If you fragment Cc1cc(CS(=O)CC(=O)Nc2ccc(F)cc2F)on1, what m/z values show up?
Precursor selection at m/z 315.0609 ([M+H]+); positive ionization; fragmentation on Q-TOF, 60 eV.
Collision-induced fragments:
strong (>30%): 127.0358 122.0404 97.0525 96.0445
medium (5-30%): 152.0509 130.0469 110.0407 83.0292
CCS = 160.9
